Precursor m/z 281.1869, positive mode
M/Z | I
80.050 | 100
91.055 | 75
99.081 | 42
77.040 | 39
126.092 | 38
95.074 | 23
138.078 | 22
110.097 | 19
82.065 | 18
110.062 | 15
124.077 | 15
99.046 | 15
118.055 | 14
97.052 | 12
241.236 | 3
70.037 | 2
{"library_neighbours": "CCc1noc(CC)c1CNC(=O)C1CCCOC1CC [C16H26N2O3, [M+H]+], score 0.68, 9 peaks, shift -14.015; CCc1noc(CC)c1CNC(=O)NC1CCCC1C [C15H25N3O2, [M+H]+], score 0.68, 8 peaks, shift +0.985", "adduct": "[M+H]+", "neutral_mass": "280.1787", "formula": "C15H24N2O3", "smiles": "CCc1noc(CC)c1CNC(=O)C1CCCOC1C", "instrument": "Bruker timsTOF Pro 2", "collision_energy": "60 eV", "ccs": "169.1"}
